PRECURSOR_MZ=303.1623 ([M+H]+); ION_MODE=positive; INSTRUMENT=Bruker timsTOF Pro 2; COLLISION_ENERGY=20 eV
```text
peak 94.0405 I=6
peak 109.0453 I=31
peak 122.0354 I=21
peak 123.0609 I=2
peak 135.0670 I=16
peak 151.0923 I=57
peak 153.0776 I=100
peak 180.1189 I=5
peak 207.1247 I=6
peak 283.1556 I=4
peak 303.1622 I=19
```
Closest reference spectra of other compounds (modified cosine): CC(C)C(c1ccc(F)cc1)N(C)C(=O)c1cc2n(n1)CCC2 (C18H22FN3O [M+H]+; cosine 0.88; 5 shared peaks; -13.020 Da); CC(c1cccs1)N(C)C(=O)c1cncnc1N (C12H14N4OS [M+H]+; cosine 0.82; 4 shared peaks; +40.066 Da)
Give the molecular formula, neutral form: C16H19FN4O
Functional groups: amide; benzene ring; aryl fluoride
Structure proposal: CC(C)C(c1ccc(F)cc1)N(C)C(=O)c1nccnc1N
